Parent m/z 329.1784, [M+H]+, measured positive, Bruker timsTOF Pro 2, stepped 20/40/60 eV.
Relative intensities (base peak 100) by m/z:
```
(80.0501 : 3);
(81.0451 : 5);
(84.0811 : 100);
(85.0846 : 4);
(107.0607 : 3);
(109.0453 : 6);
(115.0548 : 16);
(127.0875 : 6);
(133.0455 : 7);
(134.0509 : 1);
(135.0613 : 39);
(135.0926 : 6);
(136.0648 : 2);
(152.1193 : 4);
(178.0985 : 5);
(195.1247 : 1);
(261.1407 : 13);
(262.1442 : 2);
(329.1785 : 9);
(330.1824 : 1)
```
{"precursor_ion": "C18H22FN4O+", "fragments": "261.1407 C15H18FN2O+, 135.0613 C9H8F+, 84.0811 C5H10N+", "formula": "C18H21FN4O", "rdbe": "10", "smiles": "O=C(NC1CCc2c(F)cccc21)N1CCCCC1c1cn[nH]c1"}
